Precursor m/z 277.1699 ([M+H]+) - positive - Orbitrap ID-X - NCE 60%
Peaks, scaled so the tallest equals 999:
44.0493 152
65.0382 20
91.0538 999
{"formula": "C19H20N2", "fragments": "91.0538 C7H7+, 44.0493 C2H6N+", "diagnostic_ions": "91.0538 = benzyl/tropylium", "smiles": "CN1CCc2c(c3ccccc3n2Cc2ccccc2)C1", "name": "Mebhydrolin"}
